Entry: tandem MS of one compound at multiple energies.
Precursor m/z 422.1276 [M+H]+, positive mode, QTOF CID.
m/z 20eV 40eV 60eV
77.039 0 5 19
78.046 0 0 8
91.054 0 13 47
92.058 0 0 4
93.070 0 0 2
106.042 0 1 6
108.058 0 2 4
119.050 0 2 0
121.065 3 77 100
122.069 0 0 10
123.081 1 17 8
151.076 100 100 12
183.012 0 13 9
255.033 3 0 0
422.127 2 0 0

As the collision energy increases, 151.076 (C9H11O2+) gives way to 121.065 (C8H9O+) as the dominant ion.
- Main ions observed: 183.012 C8H7O3S+, 151.076 C9H11O2+, 123.081 C8H11O+, 121.065 C8H9O+, 91.054 C7H7+, 77.039 C6H5+
- Which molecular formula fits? C20H23NO7S
- Identify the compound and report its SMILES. C(CC(=O)NCc1cc(OC)ccc1OC)S(=O)(=O)c1ccc2c(c1)OCCO2
